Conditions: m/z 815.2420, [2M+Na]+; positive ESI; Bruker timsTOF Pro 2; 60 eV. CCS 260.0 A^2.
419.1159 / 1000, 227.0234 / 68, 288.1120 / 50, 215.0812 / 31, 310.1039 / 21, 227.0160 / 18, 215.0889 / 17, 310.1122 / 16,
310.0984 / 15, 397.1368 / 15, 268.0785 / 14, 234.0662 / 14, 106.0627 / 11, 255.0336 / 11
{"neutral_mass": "396.1268", "formula": "C17H21FN4O4S", "precursor_ion": "C34H42F2N8NaO8S2+", "smiles": "CN(C)S(=O)(=O)C1CCCN(C(=O)c2nn(-c3ccccc3F)cc2O)C1"}
